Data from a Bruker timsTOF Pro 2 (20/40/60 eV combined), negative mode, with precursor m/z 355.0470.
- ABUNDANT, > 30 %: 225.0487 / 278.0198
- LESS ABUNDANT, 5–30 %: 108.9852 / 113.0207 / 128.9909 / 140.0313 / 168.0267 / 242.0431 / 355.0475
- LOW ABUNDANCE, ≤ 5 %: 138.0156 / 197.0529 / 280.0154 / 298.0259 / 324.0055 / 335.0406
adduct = [M-H]-
candidate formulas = C10H20Cl2F2N2O3S (+0.8 ppm), C16H12ClF3N2O2 (+0.9 ppm), C13H9N8O3P (+2.1 ppm); 145 CHNOPSFCl formulas within 10 ppm
formula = C16H12ClF3N2O2
smiles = CNC(=O)C(NC(=O)c1ccc(Cl)cc1F)c1ccc(F)c(F)c1
